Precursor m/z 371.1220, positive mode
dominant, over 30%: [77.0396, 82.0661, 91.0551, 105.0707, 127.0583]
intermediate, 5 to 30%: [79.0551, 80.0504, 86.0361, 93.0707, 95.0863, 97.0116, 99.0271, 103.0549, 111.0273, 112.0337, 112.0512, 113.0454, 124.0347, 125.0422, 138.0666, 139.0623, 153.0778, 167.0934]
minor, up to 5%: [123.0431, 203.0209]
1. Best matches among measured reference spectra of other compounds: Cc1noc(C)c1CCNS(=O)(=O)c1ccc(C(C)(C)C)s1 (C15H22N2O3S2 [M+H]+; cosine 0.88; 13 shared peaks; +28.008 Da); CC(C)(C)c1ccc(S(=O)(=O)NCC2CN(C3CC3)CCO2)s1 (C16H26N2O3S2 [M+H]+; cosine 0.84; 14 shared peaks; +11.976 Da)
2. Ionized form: [M+H]+
3. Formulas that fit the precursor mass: C9H21F3N4O6S (+3.6 ppm), C15H22N4O3S2 (+3.8 ppm), C18H18F4N2S (+5.5 ppm), C11H22ClF3N2O6 (+7.8 ppm), C14H19ClF4N4O (-9.8 ppm); 122 CHNOPSFCl formulas within 10 ppm
4. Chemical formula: C15H22N4O3S2
5. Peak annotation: 138.0666 C6H8N3O+; 127.0583 C7H11S+; 125.0422 C7H9S+; 124.0347 C7H8S+; 112.0512 C4H6N3O+; 86.0361 C2H4N3O+; 82.0661 C5H8N+; 80.0504 C5H6N+
6. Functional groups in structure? sulfonamide; piperidine; thiophene
7. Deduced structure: CC(C)(C)c1ccc(S(=O)(=O)N2CCC(c3nc(=O)[nH][nH]3)CC2)s1
8. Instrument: Bruker timsTOF Pro 2
9. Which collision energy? 60 eV
10. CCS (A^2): 190.9
